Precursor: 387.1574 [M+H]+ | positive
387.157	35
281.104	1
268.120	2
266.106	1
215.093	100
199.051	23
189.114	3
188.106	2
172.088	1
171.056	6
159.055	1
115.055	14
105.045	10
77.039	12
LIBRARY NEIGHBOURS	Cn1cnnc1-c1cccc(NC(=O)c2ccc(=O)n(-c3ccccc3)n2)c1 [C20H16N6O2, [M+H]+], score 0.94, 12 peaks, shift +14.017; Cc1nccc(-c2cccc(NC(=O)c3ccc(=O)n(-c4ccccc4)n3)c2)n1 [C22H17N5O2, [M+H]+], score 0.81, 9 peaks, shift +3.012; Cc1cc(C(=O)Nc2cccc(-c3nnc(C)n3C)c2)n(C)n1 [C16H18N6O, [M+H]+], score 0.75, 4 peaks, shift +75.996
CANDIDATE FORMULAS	C21H18N6O2 (+2.6 ppm), C21H26N2OS2 (+3.8 ppm), C18H24F2N2O3S (+6.6 ppm); 116 CHNOPSFCl formulas within 10 ppm
FORMULA	C21H18N6O2
FRAGMENTS	215.093 C11H11N4O+; 199.051 C11H7N2O2+; 77.039 C6H5+
DIAGNOSTIC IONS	77.039 = phenyl
SMILES	Cc1nnc(-c2cccc(NC(=O)c3ccc(=O)n(-c4ccccc4)n3)c2)n1C
INSTRUMENT	Bruker timsTOF Pro 2
COLLISION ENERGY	40 eV
CCS	204.1
